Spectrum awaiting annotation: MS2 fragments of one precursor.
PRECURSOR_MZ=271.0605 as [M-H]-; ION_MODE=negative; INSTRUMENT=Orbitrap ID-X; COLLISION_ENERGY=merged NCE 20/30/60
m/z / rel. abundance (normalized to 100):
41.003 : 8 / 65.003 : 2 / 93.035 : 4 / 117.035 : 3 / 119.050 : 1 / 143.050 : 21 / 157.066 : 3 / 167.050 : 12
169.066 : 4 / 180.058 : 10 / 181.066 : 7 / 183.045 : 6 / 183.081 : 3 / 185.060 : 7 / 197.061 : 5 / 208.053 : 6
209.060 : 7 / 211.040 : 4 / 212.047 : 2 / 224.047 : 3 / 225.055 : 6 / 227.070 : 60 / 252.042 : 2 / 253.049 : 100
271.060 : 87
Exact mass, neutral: 272.0685
Calculated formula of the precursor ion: C15H11O5-
Which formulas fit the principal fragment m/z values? 253.049 C15H9O4-; 227.070 C14H11O3-; 180.058 C13H8O-
Any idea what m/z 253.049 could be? C15H9O4-
Detected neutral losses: H2O (water) to 253.049; CO2 (carbon dioxide) to 227.070
MolecularFormula: C15H12O5
IHD? 10
State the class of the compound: Benzene and substituted derivatives / Benzoic acids and derivatives
To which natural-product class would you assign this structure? Shikimates and Phenylpropanoids; Coumarins
Structural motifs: lactone, phenol, benzene ring
Identified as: (3R)-6,8-dihydroxy-3-(4-hydroxyphenyl)-3,4-dihydroisochromen-1-one
What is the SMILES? O=C1OC(c2ccc(O)cc2)Cc2cc(O)cc(O)c21
